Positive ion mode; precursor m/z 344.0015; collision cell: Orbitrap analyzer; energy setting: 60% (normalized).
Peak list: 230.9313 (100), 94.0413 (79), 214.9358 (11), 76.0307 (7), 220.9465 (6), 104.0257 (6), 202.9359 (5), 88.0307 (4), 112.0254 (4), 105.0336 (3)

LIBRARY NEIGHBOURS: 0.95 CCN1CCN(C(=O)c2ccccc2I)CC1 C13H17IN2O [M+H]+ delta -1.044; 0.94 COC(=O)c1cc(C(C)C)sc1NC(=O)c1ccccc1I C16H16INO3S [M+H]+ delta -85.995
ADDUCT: [M+H]+
FORMULA: C10H10IN5O
SMILES: CCn1nnc(NC(=O)c2ccccc2I)n1
